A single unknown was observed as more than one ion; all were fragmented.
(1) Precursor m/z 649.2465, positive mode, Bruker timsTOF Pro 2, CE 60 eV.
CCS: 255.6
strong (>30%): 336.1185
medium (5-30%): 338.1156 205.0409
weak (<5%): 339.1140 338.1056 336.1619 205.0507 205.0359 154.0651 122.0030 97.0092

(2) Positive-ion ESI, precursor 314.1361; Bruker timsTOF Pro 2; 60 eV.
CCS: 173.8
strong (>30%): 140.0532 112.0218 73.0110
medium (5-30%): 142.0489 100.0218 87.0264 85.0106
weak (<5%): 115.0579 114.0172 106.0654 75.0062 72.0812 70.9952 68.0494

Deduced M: 313.1286 from 649.2465 as [2M+Na]+, 313.1288 from 314.1361 as [M+H]+.
Formula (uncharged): C14H23N3OS2
Which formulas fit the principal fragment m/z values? from the [2M+Na]+ precursor, 336.1185 C14H23N3NaOS2+; 205.0409 C8H10N2NaOS+
SMILES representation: CCC(NC(=O)N1CCSC(C)(C)C1)c1ncc(C)s1
Proper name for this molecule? 2,2-dimethyl-N-[1-(5-methyl-1,3-thiazol-2-yl)propyl]thiomorpholine-4-carboxamide
